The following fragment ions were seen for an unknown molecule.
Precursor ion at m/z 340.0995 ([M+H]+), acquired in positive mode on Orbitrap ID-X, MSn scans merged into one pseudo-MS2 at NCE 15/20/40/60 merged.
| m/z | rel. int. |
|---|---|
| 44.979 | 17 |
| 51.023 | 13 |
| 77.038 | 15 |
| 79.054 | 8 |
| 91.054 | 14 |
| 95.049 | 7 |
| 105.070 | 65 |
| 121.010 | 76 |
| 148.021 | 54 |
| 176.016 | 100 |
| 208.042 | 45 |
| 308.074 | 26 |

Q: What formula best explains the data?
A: C19H17NO3S
Q: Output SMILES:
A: C(CC(=O)Nc1c(C(=O)OC)sc2ccccc12)c1ccccc1
